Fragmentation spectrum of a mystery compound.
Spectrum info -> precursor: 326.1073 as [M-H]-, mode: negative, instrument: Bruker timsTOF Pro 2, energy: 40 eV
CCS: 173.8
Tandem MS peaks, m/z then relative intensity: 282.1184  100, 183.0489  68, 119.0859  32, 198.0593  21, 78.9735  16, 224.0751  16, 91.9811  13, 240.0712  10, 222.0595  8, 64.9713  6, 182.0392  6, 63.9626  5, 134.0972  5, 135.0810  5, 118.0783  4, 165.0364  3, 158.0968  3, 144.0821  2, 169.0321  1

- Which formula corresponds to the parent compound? C15H21NO5S
- Library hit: 2-[4-(2,4,6-trimethylbenzenesulfonyl)morpholin-3-yl]acetic acid
- Elucidated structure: Cc1cc(C)c(S(=O)(=O)N2CCOCC2CC(=O)O)c(C)c1
